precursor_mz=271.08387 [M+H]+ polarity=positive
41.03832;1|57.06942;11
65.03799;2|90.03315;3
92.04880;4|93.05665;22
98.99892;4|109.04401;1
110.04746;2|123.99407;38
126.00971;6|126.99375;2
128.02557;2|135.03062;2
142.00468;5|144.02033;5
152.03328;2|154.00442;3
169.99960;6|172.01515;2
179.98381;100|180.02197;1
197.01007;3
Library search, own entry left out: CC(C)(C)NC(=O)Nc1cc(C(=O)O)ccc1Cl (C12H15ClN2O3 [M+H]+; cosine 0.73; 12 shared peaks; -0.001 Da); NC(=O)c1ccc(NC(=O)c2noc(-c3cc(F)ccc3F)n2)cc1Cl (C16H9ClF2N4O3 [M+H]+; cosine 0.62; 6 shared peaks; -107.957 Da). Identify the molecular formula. C12H15ClN2O3. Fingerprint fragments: 57.06942 = butyl cation. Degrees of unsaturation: 6. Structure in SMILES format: CC(C)(C)NC(=O)Nc1ccc(Cl)c(C(=O)O)c1. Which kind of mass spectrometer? Orbitrap ID-X. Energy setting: NCE 60%.
